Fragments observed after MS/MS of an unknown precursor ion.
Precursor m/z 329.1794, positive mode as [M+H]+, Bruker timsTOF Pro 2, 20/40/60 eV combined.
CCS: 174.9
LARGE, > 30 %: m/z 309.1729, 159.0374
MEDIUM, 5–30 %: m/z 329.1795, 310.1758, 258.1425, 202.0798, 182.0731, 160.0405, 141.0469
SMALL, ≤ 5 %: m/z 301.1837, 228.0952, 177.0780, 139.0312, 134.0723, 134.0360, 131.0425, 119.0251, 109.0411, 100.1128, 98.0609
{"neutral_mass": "328.1711", "formula": "C15H22F2N4O2", "smiles": "CC(C)CN1CCN(C(=O)c2cnn(C)c2C(F)F)C(C)C1=O"}
